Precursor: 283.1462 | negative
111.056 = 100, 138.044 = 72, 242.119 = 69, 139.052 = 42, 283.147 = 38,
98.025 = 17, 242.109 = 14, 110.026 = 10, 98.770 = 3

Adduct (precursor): [M-H]-
Formula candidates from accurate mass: C17H20N2O2 (+3.5 ppm), C9H25ClN6S (-5.3 ppm), C14H24ClF3 (+5.7 ppm); 22 CHNOPSFCl formulas within 10 ppm
What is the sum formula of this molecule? C17H20N2O2
Sum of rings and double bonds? 9
Q: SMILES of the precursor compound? C1CCC(CC(=O)Nc2c(C)noc2C)c2ccccc21
Which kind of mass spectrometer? Bruker timsTOF Pro 2
Energy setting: 20/40/60 eV combined
CCS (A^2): 192.5
